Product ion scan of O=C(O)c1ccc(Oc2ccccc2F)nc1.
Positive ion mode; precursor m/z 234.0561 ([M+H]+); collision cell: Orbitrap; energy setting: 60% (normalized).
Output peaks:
78.0335 100 (C5H4N+)
140.0340 85 (C6H6NO3+)
51.0227 56
112.0390 31 (C5H6NO2+)
95.0125 22
66.0335 19 (C4H4N+)
140.0490 18 (C10H6N+)
133.0446 16
115.0540 15
56.0492 15
141.0571 14 (C10H7N+)
186.0550 14 (C11H8NO2+)
96.0441 12 (C5H6NO+)
122.0398 12
67.0175 11
52.0180 9
113.0393 8 (C6H6FO+)
80.0128 8
75.0227 7 (C6H3+)
188.0507 7 (C11H7FNO+)
